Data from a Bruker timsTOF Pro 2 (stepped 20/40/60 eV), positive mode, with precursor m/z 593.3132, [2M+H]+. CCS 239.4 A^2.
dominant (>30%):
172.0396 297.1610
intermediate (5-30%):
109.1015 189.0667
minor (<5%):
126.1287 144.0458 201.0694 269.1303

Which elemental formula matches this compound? C18H20N2O2
Identify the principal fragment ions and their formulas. 297.1610 C18H21N2O2+; 189.0667 C10H9N2O2+; 172.0396 C10H6NO2+
Which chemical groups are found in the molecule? amide, benzene ring, pyridine
What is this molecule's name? N-[(1-cyclopropylcyclobutyl)methyl]-1-oxo-1,2-dihydroisoquinoline-4-carboxamide
Best-matching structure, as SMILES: O=C(NCC1(C2CC2)CCC1)c1c[nH]c(=O)c2ccccc12
